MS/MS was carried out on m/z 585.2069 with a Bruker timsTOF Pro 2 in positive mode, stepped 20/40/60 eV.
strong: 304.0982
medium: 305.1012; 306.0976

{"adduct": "[2M+Na]+", "formula": "C14H19NO3S", "precursor_ion": "C28H38N2NaO6S2+", "fragments": "304.0982 C14H19NNaO3S+", "rdbe": "6"}
